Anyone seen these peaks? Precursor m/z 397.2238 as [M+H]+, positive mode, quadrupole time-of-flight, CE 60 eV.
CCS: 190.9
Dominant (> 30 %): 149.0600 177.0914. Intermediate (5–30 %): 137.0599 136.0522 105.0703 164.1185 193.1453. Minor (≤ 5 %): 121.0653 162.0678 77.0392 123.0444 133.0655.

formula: C22H28N4O3
precursor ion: C22H29N4O3+
diagnostic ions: 77.0392 = phenyl
smiles: CC(C)(C(=O)N1CCCC(c2n[nH]c(C3CC3)n2)C1)c1ccc2c(c1)OCCO2
